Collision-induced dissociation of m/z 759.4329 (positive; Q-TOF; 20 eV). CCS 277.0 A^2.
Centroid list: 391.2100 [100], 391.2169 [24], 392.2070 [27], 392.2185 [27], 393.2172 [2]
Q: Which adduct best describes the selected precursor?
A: [2M+Na]+
Q: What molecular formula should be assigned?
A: C21H28N4O2
Q: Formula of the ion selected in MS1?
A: C42H56N8NaO4+
